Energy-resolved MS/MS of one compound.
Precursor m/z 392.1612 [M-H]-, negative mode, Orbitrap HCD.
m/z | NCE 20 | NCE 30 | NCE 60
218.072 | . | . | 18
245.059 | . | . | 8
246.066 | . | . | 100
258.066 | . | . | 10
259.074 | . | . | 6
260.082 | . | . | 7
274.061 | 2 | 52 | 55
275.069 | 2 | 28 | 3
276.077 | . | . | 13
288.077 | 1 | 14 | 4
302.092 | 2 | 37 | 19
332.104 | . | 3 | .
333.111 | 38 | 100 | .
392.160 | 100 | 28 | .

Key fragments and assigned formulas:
302.092 C18H12N3O2-, 288.077 C17H10N3O2-, 276.077 C16H10N3O2-, 274.061 C16H8N3O2-, 258.066 C16H8N3O-, 246.066 C15H8N3O-
What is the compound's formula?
C22H23N3O4
To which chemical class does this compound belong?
Organoheterocyclic compounds > Diazanaphthalenes > Benzodiazines
What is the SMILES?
C#Cc1cccc(Nc2ncnc3cc(OCCOC)c(OCCOC)cc23)c1
What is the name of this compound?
Erlotinib
